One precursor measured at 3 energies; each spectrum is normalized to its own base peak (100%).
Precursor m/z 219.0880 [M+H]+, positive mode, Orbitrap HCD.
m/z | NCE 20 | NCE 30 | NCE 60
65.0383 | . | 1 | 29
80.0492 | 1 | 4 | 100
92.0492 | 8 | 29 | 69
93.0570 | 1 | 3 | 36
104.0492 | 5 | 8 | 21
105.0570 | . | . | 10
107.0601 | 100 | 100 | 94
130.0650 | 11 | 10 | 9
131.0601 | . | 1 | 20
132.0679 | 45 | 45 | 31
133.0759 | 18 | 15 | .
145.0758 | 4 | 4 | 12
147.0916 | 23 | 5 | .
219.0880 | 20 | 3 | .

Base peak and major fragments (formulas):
93.0570 C6H7N+; 92.0492 C6H6N+; 80.0492 C5H6N+
Give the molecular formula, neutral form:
C10H10N4O2
What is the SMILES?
n1ccc(Cn2nnc(C(=O)O)c2C)cc1
